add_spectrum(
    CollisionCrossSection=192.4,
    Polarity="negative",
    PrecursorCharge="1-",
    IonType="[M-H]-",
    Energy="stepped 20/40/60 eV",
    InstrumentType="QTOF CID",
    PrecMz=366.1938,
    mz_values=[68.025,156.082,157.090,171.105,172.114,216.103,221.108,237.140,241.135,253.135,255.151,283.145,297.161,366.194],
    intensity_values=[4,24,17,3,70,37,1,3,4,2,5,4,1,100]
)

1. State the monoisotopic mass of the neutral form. 367.2008
2. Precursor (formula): C20H24N5O2-
3. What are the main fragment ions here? 255.151 C16H19N2O-, 241.135 C15H17N2O-, 172.114 C12H14N-, 157.090 C11H11N-, 156.082 C11H10N-
4. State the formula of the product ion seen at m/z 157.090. C11H11N-
5. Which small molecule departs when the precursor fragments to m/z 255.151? C4H5N3O
6. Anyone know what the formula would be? C20H25N5O2
7. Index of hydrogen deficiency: 11
8. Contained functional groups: amide, benzene ring, indole, morpholine
9. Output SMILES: CC(C)(C)c1ccc2cc(C(=O)N3CCOC(Cn4ccnn4)C3)[nH]c2c1
